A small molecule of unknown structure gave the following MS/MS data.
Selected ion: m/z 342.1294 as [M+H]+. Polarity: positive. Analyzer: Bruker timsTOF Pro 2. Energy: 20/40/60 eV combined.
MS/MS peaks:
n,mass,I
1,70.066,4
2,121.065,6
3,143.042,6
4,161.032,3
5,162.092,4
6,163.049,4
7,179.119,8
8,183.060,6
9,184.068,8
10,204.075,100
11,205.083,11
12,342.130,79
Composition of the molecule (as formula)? C13H14F3N7O. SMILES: Cc1cc(C(F)(F)F)nc(N(C)Cc2nnc3n2CCNC3=O)n1.
